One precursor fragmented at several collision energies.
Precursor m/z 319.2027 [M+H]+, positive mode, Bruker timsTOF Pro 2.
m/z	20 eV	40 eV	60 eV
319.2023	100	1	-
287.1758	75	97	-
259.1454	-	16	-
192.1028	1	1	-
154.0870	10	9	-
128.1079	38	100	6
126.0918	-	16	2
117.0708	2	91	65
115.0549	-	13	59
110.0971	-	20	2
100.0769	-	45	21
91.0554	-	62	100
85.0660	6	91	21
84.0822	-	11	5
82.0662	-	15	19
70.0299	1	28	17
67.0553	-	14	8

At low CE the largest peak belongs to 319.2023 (C18H27N2O3+); by high CE, 91.0554 (C7H7+) is largest.
{"fragments": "287.1758 C17H23N2O2+, 259.1454 C15H19N2O2+, 154.0870 C8H12NO2+, 128.1079 C7H14NO+, 126.0918 C7H12NO+, 117.0708 C9H9+, 115.0549 C9H7+, 110.0971 C7H12N+", "formula": "C18H26N2O3", "smiles": "C1CCC12CN(C(=O)NC(COC)Cc1ccccc1)CCO2", "name": "N-(1-methoxy-3-phenylpropan-2-yl)-5-oxa-8-azaspiro[3.5]nonane-8-carboxamide"}
